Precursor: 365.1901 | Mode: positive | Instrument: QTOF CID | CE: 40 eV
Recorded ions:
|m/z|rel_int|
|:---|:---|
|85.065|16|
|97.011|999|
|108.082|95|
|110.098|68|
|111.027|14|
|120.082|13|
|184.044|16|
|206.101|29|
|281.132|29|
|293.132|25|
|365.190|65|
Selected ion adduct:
[M+H]+
Write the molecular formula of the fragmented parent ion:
C19H29N2O3S+
What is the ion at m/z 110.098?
C7H12N+
The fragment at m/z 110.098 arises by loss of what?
C12H17NO3S
What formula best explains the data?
C19H28N2O3S
What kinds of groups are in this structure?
amide; secondary amine; piperidine; thiophene
Top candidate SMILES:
O=C(COC1CCOCC1)N(Cc1ccsc1)C1CC12CCNCC2
